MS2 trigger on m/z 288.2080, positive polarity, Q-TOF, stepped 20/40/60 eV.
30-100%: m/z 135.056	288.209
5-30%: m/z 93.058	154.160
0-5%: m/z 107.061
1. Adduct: [M+H]+
2. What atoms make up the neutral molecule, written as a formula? C17H25N3O
3. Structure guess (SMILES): O=C(NCc1ccncc1)N1CCC2(CCCCC2)CC1
